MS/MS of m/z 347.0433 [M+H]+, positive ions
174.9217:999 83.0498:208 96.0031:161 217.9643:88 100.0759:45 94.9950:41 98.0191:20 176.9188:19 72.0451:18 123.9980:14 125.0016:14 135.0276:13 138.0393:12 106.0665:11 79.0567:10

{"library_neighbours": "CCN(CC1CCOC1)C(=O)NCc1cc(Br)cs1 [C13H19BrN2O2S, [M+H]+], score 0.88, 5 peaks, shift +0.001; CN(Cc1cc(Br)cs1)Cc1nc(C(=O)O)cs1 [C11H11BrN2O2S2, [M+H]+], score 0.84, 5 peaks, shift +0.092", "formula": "C13H19BrN2O2S", "fragments": "217.9643 C7H9BrNS+, 174.9217 C5H4BrS+, 100.0759 C5H10NO+, 83.0498 C5H7O+", "smiles": "CN(C)C(C(=O)NCC1CCCO1)c1cc(Br)cs1", "name": "2-(4-bromothiophen-2-yl)-2-(dimethylamino)-N-[(oxolan-2-yl)methyl]acetamide", "instrument": "Bruker timsTOF Pro 2", "collision_energy": "60 eV", "ccs": "171.0"}
